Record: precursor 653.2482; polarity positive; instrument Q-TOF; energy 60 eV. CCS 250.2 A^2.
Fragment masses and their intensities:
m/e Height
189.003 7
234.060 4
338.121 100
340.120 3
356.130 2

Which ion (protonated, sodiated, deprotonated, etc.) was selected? [2M+Na]+
Suggest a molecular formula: C15H22FNO3S
Give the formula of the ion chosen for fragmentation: C30H44F2N2NaO6S2+
Suggested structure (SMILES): CCN(C1CCCCC1)S(=O)(=O)c1cc(F)ccc1OC
